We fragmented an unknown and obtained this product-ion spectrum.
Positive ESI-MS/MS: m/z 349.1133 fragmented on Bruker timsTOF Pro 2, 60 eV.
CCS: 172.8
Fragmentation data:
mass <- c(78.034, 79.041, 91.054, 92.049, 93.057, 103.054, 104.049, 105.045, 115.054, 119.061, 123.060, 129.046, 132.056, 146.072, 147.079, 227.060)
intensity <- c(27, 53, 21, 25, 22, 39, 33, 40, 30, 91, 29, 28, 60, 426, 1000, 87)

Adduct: [M+H]+
Precursor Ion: C16H18FN4O2S+
Diagnostic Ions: 91.054 = benzyl/tropylium
Formula: C16H17FN4O2S
Groups: sulfonamide; benzene ring; pyridine; pyrazole; aryl fluoride
Smiles: c1cc(F)ccc1C(C)NS(=O)(=O)c1cnc2c(c1)c(C)nn2C
